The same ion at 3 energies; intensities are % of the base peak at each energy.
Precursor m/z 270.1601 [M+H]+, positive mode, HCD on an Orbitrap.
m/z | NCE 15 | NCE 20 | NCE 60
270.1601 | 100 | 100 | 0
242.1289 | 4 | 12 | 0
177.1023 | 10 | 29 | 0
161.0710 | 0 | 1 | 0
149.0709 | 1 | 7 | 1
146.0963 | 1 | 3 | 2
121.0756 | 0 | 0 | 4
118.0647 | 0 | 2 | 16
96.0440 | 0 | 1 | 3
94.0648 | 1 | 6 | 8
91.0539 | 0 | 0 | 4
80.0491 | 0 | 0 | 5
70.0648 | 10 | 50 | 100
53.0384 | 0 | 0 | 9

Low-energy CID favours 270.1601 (C16H20N3O+), whereas high-energy CID favours 70.0648 (C4H8N+).
- Annotate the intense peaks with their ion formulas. 242.1289 C14H16N3O+, 177.1023 C10H13N2O+, 118.0647 C8H8N+, 70.0648 C4H8N+
- Which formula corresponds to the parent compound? C16H19N3O
- Predicted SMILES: N#CC1(CC(=O)N2CCC(Nc3ccccc3)C2)CC1
